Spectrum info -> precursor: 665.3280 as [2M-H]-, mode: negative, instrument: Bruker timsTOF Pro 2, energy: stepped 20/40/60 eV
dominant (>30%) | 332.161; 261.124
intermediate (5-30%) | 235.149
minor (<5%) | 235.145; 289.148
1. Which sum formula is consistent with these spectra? C17H23N3O4
2. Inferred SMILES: N1(CC(=O)Nc2cccc(COC(C)(C)C)c2)CCC(=O)NC1=O
3. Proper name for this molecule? N-{3-[(tert-butoxy)methyl]phenyl}-2-(2,4-dioxo-1,3-diazinan-1-yl)acetamide
